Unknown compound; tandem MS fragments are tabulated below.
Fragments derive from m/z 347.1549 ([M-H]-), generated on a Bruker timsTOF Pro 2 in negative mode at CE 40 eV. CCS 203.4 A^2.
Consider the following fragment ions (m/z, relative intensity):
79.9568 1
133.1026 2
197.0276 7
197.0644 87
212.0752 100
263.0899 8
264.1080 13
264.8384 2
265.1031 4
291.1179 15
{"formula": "C17H24N4O2S", "smiles": "CC(C)(C)c1ccc(S(=O)(=O)NCc2cn(C3CCC3)nn2)cc1"}
